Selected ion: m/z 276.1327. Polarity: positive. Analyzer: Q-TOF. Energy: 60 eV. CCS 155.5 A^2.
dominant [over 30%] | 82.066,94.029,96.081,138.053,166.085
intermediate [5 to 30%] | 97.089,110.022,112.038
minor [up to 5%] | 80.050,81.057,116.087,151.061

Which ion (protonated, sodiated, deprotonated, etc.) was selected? [M+H]+
Give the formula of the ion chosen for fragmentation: C12H17F3N3O+
For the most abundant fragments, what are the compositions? 166.085 C7H11F3N+, 138.053 C5H7F3N+, 96.081 C6H10N+, 94.029 C5H4NO+, 82.066 C5H8N+
State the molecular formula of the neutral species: C12H16F3N3O
Contained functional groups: amide, tertiary amine, piperidine, trifluoromethyl
Candidate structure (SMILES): CN1CC(NC(=O)c2ccc[nH]2)CCC1C(F)(F)F
Name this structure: N-[1-methyl-6-(trifluoromethyl)piperidin-3-yl]-1H-pyrrole-2-carboxamide
